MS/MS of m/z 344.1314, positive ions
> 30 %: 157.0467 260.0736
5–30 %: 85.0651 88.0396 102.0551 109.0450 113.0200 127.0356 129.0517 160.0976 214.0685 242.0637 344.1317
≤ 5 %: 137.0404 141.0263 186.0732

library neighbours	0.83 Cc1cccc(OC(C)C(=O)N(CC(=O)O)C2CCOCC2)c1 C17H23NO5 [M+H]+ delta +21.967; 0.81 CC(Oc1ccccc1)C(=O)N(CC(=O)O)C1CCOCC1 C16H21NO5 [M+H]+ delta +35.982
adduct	[M+H]+
candidate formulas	C17H15F2N5O (-1.0 ppm), C14H22ClN5OS (+2.2 ppm), C16H19F2NO5 (+2.9 ppm), C7H18F5N7OS (+8.0 ppm); 61 CHNOPSFCl formulas within 10 ppm
formula	C16H19F2NO5
groups	carboxylic acid, amide, benzene ring, aryl fluoride
smiles	CC(Oc1ccc(F)c(F)c1)C(=O)N(CC(=O)O)C1CCOCC1
instrument	Bruker timsTOF Pro 2
collision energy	20/40/60 eV combined
ccs	177.2
